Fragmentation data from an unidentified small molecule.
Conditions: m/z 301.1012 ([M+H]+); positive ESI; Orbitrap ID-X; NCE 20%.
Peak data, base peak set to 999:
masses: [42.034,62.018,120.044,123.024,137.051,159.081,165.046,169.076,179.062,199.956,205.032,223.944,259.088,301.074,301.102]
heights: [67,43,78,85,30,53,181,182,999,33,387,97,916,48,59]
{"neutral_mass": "300.0932", "formula": "C16H16N2O2S", "groups": "benzene ring, pyrazole", "smiles": "Cc1ccc2cc(S(=O)(=O)n3nc(C)cc3C)ccc2c1"}
